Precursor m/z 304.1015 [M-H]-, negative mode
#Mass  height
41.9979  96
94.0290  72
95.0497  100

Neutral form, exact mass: 305.1086
Which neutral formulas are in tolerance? C16H19NO3S (+0.7 ppm), C6H15ClF3N9 (-1.1 ppm), C13H20FNO4S (-3.1 ppm), C11H20ClN5OS (+3.5 ppm), C10H22Cl2FN3O2 (+4.8 ppm); 19 CHNOPSFCl formulas within 5 ppm
What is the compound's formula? C16H19NO3S
RDBE: 8
Structure, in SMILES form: Cc1cc(C(=O)NCC2(O)CCCc3sccc32)c(C)o1
Which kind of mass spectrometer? Orbitrap ID-X
CE: 60% (normalized)
